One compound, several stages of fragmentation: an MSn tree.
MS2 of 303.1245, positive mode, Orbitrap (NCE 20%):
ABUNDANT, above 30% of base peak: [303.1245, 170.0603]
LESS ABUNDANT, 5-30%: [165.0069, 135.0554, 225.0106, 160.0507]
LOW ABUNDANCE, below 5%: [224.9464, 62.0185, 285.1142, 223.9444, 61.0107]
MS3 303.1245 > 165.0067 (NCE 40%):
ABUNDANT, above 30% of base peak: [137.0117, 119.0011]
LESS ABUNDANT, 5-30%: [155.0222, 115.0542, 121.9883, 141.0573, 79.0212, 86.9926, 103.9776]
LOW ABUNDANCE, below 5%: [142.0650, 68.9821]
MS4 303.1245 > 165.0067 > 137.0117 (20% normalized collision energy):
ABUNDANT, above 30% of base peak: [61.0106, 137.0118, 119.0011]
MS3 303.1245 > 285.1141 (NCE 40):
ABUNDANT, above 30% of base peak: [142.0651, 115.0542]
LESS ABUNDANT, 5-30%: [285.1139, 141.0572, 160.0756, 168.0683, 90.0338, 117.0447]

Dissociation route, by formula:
C18H15N4O+ -(H2O)-> C18H13N4+
Q: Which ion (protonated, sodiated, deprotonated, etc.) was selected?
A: [M+H]+
Q: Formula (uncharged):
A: C18H14N4O
Q: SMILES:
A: O=C(Nc1nc2ccccc2[nH]1)c1cccc(-n2cccc2)c1
Q: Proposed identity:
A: MKI-1
